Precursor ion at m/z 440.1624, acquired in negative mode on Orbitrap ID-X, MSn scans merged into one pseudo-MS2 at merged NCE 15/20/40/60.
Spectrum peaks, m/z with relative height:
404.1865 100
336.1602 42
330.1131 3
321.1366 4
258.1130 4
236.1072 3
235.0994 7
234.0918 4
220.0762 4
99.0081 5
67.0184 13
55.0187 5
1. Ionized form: [M+Cl]-
2. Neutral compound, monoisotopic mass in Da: 405.1940
3. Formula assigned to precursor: C25H27ClNO4-
4. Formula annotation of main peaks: 404.1865 C25H26NO4-; 336.1602 C21H22NO3-; 321.1366 C20H19NO3-; 258.1130 C15H16NO3-; 234.0918 C16H12NO-; 220.0762 C15H10NO-; 67.0184 C4H3O-; 55.0187 C3H3O-
5. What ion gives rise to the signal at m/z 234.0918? C16H12NO-
6. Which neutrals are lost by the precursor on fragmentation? ClH (hydrogen chloride) to 404.1865
7. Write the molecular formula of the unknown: C25H27NO4
8. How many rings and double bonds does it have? 13
9. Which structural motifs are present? ester, ketone, benzene ring, furan
10. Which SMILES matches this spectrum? CCCCOC(=O)C1=C(C)NC2=C(C(=O)CC(c3ccccc3)C2)C1c1ccco1
11. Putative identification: butyl 4-(furan-2-yl)-2-methyl-5-oxo-7-phenyl-1,4,5,6,7,8-hexahydroquinoline-3-carboxylate
